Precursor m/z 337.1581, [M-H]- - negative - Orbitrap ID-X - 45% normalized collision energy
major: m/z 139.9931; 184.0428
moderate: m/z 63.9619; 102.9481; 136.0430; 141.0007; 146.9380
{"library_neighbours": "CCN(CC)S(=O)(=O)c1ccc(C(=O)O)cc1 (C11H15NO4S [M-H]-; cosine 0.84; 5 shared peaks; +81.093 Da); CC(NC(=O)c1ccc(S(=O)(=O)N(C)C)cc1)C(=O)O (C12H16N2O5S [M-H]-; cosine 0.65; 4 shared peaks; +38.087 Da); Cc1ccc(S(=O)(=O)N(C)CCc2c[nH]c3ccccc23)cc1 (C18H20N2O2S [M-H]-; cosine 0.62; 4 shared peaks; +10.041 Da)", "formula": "C17H26N2O3S", "fragments": "184.0428 C8H10NO2S-, 141.0007 C6H5O2S-, 139.9931 C6H4O2S-, 136.0430 C4H10NO2S-, 63.9619 O2S-", "smiles": "CCN(CC)S(=O)(=O)c1ccc(C(=O)NC2CCCCC2)cc1"}
